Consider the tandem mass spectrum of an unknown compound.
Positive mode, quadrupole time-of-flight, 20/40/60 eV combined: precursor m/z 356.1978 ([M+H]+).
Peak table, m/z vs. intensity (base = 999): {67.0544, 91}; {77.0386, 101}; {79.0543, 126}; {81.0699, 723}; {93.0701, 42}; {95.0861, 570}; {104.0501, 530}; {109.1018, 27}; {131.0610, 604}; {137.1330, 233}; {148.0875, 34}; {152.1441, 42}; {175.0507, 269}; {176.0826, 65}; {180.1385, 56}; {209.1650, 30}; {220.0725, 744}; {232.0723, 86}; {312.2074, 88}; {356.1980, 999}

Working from [M+H]+: M = 356.1978 - 1.0073 = 355.1905 Da.
Formula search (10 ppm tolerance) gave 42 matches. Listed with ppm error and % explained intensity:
C20H25N3O3 +2.6 ppm, 100%
C14H26N7O2P +5.5 ppm, 100%
C13H22FN9O2 +7.0 ppm, 100%
Parsimony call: C20H25N3O3 (+2.6 ppm, RDBE 10) beats C14H26N7O2P, which covers the fragments equally but needs more heteroatom kinds.
Top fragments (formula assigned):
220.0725 C10H10N3O3+, loss of C10H16
131.0610 C8H7N2+, loss of C12H19NO3
104.0501 C7H6N+, loss of C13H20N2O3
95.0861 C7H11+, loss of C13H15N3O3
81.0699 C6H9+, loss of C14H17N3O3
Cleavage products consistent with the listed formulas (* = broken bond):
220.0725 *N(*)C(=O)COc1nnc(-c2ccccc2)o1
81.0699 *C1CCCCC1*
In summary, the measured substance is CC1CCN(C(=O)COc2nnc(-c3ccccc3)o2)C2CCCCC12, of composition C20H25N3O3.
Heads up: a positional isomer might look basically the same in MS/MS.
